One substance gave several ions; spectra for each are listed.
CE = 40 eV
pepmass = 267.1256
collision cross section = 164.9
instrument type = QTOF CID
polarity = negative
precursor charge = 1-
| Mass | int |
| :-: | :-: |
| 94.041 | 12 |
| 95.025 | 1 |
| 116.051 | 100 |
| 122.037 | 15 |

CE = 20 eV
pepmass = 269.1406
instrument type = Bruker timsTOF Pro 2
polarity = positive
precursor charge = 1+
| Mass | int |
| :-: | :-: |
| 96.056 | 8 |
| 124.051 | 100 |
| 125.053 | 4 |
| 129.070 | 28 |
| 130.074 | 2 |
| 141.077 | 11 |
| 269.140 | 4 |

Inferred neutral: 268.1329 from 267.1256 as [M-H]-; 268.1333 from 269.1406 as [M+H]+
{"formula": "C15H16N4O", "fragments": "from the [M-H]- precursor, 122.037 C5H4N3O-; 116.051 C8H6N-; 94.041 C4H4N3-", "smiles": "O=C(CCc1nnc[nH]1)N1C2CCC1c1ccccc12"}
